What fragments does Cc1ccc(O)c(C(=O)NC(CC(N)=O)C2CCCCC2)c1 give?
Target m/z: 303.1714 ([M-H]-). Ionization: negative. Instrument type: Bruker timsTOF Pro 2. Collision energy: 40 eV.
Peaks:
- big peaks [over 30%]: 150.0557 [C8H8NO2-]	132.0455 [C8H6NO-]
- mid-size peaks [5 to 30%]: 244.1348 [C15H18NO2-]	107.0506 [C7H7O-]	105.0348 [C7H5O-]
